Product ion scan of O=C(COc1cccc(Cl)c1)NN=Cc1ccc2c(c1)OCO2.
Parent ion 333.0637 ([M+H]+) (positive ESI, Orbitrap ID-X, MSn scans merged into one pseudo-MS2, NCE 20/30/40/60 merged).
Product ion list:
333.0635:100[C16H14ClN2O4+] 148.0392:97[C8H6NO2+] 163.0501:93[C8H7N2O2+] 65.0384:68[C5H5+] 177.0658:62[C9H9N2O2+] 149.0470:54 205.0608:38[C10H9N2O3+] 135.0439:35[C8H7O2+] 105.0446:34[C6H5N2+] 133.0395:31[C7H5N2O+] 121.0283:28[C7H5O2+] 51.0229:21
